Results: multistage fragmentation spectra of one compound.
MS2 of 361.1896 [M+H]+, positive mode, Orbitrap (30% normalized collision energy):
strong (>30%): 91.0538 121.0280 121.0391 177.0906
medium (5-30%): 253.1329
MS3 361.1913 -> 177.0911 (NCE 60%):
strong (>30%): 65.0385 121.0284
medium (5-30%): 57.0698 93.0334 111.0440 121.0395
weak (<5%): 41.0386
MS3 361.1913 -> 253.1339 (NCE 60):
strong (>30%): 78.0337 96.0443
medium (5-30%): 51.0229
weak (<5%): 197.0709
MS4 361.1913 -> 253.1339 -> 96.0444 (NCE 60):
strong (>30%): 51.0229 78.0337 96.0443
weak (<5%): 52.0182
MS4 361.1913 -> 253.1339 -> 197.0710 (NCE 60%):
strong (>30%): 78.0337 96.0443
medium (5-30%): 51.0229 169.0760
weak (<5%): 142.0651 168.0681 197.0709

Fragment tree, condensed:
C23H25N2O2+ -(C12H12N2)-> C11H13O2+
C23H25N2O2+ -(C7H8O)-> C16H17N2O+ -(C4H8)-> C12H9N2O+
Formula	C23H24N2O2
Smiles	c1ccc(CN(C(=O)c2ccc(OCC(C)C)cc2)c2ccccn2)cc1
